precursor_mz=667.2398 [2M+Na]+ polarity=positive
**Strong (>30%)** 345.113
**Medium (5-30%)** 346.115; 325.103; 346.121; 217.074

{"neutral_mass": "322.1241", "formula": "C15H16F2N4O2", "rdbe": "9", "smiles": "COc1ccccc1-c1nnc(NC(=O)C2CCC(F)(F)C2)[nH]1", "instrument": "Bruker timsTOF Pro 2", "collision_energy": "60 eV", "ccs": "251.5"}
